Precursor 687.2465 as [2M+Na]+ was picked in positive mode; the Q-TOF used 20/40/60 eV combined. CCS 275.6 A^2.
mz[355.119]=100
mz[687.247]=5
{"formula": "C16H17FN4O3"}
